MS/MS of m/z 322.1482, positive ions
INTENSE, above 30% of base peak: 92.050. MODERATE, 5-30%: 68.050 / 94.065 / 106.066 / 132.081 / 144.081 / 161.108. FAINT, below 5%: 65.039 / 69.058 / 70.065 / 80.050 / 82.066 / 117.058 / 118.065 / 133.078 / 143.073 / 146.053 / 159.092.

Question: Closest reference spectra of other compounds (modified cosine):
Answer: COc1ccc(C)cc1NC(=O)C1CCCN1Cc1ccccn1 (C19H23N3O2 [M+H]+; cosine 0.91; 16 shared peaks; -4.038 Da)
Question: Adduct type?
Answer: [M+H]+
Question: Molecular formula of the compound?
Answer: C15H17F2N5O
Question: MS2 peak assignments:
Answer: 161.108 C10H13N2+, 144.081 C10H10N+, 106.066 C7H8N+, 94.065 C6H8N+, 68.050 C4H6N+
Question: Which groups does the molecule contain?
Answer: amide; tertiary amine; pyridine; pyrrolidine; pyrazole
Question: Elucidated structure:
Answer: O=C(Nc1cnn(C(F)F)c1)C1CCCN1Cc1ccccn1
Question: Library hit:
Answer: N-[1-(difluoromethyl)-1H-pyrazol-4-yl]-1-[(pyridin-2-yl)methyl]pyrrolidine-2-carboxamide
Question: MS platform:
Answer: Bruker timsTOF Pro 2
Question: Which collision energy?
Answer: 60 eV
Question: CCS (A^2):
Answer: 177.0
